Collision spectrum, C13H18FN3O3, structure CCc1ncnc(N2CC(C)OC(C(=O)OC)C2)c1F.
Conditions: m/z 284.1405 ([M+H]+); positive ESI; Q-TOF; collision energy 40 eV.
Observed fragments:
112.044 (13%) "C5H5FN2+"; 126.059 (16%) "C6H7FN2+"; 127.067 (35%) "C6H8FN2+"; 139.057 (22%); 141.071 (36%); 154.078 (87%) "C7H9FN3+"; 155.095 (44%); 162.103 (14%) "C9H12N3+"; 166.078 (28%) "C8H9FN3+"; 167.062 (18%) "C8H8FN2O+"; 168.058 (17%) "C7H7FN3O+"; 174.067 (14%) "C9H8N3O+"; 182.109 (33%) "C9H13FN3+"; 184.089 (15%) "C8H11FN3O+"; 194.073 (40%) "C9H9FN3O+"; 284.141 (100%) "C13H19FN3O3+"
